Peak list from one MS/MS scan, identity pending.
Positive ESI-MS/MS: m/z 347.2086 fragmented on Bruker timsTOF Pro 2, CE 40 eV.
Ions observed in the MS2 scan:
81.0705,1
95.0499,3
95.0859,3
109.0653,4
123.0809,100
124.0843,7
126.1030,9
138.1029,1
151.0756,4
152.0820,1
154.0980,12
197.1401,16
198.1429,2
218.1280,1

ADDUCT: [M+H]+
FORMULA: C18H26N4O3
SMILES: Cc1cc(C(C)C(=O)N2CCOC(c3nc(C(C)C)n[nH]3)C2)c(C)o1
NAME: 2-(2,5-dimethylfuran-3-yl)-1-{2-[3-(propan-2-yl)-1H-1,2,4-triazol-5-yl]morpholin-4-yl}propan-1-one
